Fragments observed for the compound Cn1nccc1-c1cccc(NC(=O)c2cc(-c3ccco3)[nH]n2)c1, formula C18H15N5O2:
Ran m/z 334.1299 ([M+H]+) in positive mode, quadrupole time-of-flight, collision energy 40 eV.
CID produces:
s [30-100%]	161.0353, 174.1033, 200.0822
m [5-30%]	77.0389, 105.0338, 106.0310, 334.1307
w [0-5%]	105.0455, 107.0606, 130.0656, 132.0693, 133.0404, 133.0768, 135.0560, 147.0924, 157.0760, 159.0792, 173.0951, 316.1184
Collision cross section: 187.7
